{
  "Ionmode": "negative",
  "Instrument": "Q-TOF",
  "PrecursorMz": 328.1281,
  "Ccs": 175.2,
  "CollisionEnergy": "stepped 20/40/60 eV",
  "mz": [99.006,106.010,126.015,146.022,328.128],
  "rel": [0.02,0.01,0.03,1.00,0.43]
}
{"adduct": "[M-H]-", "neutral_mass": "329.1351", "formula": "C15H18F3N3O2", "smiles": "CC(C)(C)N1CC(NC(=O)c2ccncc2C(F)(F)F)CC1=O"}
